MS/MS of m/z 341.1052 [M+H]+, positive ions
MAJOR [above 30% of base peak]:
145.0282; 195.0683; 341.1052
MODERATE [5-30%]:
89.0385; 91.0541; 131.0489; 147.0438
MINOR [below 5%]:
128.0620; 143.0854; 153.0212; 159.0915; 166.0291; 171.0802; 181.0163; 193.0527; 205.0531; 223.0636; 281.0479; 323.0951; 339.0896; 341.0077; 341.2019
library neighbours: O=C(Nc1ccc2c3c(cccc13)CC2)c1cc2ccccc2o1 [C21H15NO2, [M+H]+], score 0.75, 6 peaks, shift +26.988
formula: C19H17ClN2O2
smiles: O=C(Nc1cccc(Cl)c1N1CCCC1)c1cc2ccccc2o1
instrument: Orbitrap ID-X
collision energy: stepped or merged NCE 20/45/60
